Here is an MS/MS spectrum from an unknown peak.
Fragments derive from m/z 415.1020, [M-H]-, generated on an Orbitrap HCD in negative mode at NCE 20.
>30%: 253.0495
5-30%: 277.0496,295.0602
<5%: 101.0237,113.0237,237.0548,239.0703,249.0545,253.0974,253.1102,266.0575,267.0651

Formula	C21H20O9
Np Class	Polyketides > Polycyclic aromatic polyketides > Anthraquinones and anthrones
Smiles	Cc1cc(O)c2c(c1)C(=O)c1cccc(OC3OC(CO)C(O)C(O)C3O)c1C2=O
Name	Chrysophanol-8-O-beta-D-glucopyranoside
